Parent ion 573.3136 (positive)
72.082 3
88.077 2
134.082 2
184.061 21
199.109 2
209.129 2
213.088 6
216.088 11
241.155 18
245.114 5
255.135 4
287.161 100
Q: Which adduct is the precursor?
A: [2M+H]+
Q: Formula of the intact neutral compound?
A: C13H22N2O5
Q: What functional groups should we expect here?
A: carboxylic acid; amide; lactam; methoxy
Q: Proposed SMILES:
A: C1C(C(=O)NC(CCOC)C(=O)O)CC(=O)N1C(C)C
Q: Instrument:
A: Bruker timsTOF Pro 2
Q: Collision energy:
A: 40 eV
Q: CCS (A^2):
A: 220.6
